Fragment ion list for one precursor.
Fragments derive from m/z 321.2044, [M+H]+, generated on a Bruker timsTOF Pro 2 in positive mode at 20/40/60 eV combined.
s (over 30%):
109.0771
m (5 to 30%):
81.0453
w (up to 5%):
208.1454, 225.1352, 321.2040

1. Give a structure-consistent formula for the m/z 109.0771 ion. C6H9N2+
2. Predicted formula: C15H24N6O2
3. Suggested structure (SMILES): CCn1cc(CN2CC(OC)CC2c2n[nH]c(=O)n2CC)cn1
